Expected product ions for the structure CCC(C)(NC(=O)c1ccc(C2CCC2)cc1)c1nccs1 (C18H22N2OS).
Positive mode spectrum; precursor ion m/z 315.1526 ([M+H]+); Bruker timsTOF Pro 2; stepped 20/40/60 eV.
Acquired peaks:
98.007 11
103.055 8
125.030 8
131.050 26
140.054 100
159.081 20
176.108 7
315.154 6
